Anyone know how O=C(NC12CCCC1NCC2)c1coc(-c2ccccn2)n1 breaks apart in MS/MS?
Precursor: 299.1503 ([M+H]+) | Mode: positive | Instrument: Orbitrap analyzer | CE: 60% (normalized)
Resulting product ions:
strong (>30%): 81.0696 [C6H9+] 82.0648 [C5H8N+] 110.0962 [C7H12N+]
medium (5-30%): 67.0539 [C5H7+] 69.0696 [C5H9+] 93.0696 [C7H9+] 108.0441 [C6H6NO+] 117.0445 [C7H5N2+]
weak (<5%): 55.0540 [C4H7+] 91.0539 [C7H7+] 135.0551
